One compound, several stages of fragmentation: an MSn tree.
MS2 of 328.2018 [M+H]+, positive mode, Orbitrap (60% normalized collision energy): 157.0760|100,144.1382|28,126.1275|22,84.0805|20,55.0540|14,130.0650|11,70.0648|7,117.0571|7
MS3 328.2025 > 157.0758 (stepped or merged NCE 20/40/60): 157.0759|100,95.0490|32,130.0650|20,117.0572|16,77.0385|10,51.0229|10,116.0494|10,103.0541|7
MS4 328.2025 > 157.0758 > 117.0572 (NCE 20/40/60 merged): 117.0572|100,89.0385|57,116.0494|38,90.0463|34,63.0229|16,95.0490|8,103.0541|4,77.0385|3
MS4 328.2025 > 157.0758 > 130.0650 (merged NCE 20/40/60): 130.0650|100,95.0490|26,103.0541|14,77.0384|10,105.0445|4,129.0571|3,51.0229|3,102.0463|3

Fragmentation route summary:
C19H26N3O2+ -(C9H17NO2)-> C10H9N2+ -(C2H2N)-> C8H7N+
C19H26N3O2+ -(C9H17NO2)-> C10H9N2+ -(CHN)-> C9H8N+
FORMULA	C19H25N3O2
SMILES	CCC1(CO)CCN(C(=O)Cc2ccn(-c3ccccc3)n2)CC1
